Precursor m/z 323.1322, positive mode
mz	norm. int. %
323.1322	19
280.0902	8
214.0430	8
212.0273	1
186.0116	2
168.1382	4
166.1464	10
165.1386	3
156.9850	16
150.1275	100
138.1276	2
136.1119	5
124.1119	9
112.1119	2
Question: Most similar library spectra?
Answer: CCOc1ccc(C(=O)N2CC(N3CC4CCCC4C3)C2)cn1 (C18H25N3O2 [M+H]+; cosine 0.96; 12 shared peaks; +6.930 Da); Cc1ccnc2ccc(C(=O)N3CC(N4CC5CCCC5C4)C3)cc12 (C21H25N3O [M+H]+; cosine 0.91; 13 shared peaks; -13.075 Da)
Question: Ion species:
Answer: [M+H]+
Question: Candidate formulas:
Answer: C17H20ClFN2O (+0.3 ppm), C10H14N10O3 (-0.3 ppm), C7H18ClF3N8O (+1.6 ppm), C13H21F2N2O3P (-2.7 ppm); 24 CHNOPSFCl formulas within 5 ppm
Question: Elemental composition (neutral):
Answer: C17H20ClFN2O
Question: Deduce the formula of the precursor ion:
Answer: C17H21ClFN2O+
Question: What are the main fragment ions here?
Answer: 280.0902 C15H16ClFNO+, 166.1464 C10H18N2+, 156.9850 C7H3ClFO+, 150.1275 C10H16N+, 124.1119 C8H14N+
Question: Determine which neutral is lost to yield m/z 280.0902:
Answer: C2H5N
Question: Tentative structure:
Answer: O=C(c1ccc(F)cc1Cl)N1CC(N2CC3CCCC3C2)C1
Question: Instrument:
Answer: Orbitrap ID-X
Question: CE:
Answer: NCE 30
